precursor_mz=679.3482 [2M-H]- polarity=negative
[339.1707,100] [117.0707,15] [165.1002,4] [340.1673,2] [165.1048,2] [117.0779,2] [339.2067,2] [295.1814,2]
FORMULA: C20H24N2O3
FRAGMENTS: 339.1707 C20H23N2O3-, 117.0707 C9H9-
SMILES: CCn1c(C)cc(C(=O)N2CC(C(=O)O)C(c3ccccc3)C2)c1C
INSTRUMENT: Bruker timsTOF Pro 2
COLLISION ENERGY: 40 eV
CCS: 261.6
